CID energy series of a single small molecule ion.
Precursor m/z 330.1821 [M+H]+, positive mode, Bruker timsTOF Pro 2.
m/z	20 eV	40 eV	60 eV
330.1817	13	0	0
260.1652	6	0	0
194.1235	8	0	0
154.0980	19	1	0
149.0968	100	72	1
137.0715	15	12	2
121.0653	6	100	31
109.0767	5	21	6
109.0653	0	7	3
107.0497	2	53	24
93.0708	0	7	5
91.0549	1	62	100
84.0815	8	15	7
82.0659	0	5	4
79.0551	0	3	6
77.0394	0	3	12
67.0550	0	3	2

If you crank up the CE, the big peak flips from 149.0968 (C10H13O+) to 91.0549 (C7H7+).
- Based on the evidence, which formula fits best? C18H23N3O3
- SMILES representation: CCC(Oc1ccccc1C)C(=O)NC1(c2ncon2)CCCC1
